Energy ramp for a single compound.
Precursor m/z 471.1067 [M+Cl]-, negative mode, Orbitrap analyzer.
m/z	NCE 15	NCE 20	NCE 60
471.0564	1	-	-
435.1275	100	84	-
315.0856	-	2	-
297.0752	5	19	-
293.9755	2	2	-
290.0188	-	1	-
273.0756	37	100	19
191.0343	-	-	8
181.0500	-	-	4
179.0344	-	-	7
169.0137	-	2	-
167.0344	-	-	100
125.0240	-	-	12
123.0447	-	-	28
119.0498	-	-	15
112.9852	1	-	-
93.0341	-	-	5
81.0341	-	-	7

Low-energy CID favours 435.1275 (C21H23O10-), whereas high-energy CID favours 167.0344 (C8H7O4-).
Q: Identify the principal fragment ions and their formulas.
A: 435.1275 C21H23O10-, 167.0344 C8H7O4-, 125.0240 C6H5O3-, 123.0447 C7H7O2-, 119.0498 C8H7O-
Q: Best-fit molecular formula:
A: C21H24O10
Q: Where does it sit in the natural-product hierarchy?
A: Shikimates and Phenylpropanoids / Flavonoids / Chalcones
Q: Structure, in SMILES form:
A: O=C(CCc1ccc(O)cc1)c1c(O)cc(OC2OC(CO)C(O)C(O)C2O)cc1O
Q: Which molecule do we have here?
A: Trilobatin
Q: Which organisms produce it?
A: Lithocarpus polystachyus, Lithocarpus litseifolius and 3 more
